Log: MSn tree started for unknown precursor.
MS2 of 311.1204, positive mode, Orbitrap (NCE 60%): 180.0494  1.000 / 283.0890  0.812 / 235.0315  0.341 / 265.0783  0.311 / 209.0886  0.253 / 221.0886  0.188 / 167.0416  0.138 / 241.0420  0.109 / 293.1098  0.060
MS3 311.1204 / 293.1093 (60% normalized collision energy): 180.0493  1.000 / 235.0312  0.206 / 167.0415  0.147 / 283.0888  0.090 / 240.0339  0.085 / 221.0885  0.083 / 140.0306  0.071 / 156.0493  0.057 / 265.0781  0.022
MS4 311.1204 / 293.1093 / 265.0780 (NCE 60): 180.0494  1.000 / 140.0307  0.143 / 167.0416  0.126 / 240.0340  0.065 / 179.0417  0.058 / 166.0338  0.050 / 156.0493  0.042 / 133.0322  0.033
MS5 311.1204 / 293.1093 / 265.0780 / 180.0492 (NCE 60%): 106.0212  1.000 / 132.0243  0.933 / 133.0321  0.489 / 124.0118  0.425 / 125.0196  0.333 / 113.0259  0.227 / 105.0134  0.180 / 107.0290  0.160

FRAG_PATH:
C15H17F2N2O3+, minus H2O gives C15H15F2N2O2+, minus C2H4 gives C13H11F2N2O2+
ADDUCT: [M+H]+
FORMULA: C15H16F2N2O3
SMILES: c1(C(=O)O)cn(CC)c2c(F)c(NCCC)c(F)cc2c1=O
